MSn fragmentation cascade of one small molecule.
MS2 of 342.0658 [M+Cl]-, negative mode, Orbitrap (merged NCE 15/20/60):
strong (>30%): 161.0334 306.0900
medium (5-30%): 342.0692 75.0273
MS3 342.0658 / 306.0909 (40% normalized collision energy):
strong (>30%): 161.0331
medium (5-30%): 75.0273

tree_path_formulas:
C12H16ClF3N3OS-, minus ClH gives C12H15F3N3OS-
What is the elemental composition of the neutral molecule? C12H16F3N3OS. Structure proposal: CC(C)SCCNC(=O)Nc1cc(C(F)(F)F)ccn1.
